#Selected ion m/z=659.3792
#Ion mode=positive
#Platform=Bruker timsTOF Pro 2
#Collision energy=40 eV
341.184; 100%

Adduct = [2M+Na]+
Neutral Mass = 318.1943
Formula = C18H26N2O3
Fragments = 341.184 C18H26N2NaO3+
